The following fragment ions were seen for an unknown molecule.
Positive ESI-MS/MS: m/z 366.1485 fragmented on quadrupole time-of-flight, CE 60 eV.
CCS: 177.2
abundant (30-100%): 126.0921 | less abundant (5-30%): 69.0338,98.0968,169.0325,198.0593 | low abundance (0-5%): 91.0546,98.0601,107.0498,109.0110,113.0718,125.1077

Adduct [M+H]+ -> M = 366.1485 - 1.0073 = 365.1412 Da
Formula: C17H23N3O4S, +0.8 ppm, RDBE 8 (one of 82 candidates at 10 ppm).
Assigned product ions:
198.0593 C9H12NO2S+, loss of C8H12N2O2
169.0325 C8H9O2S+, loss of C9H15N3O2
126.0921 C7H12NO+, loss of C10H12N2O3S
98.0968 C6H12N+, loss of C11H12N2O4S
69.0338 C4H5O+, loss of C13H19N3O3S
The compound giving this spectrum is 1,1-dioxo-N-[1-(2-oxopyrrolidin-1-yl)propan-2-yl]-2,3,4,5-tetrahydro-1lambda6,4-benzothiazepine-4-carboxamide, C17H23N3O4S, SMILES C1CCC(=O)N1CC(C)NC(=O)N1CCS(=O)(=O)c2ccccc2C1.
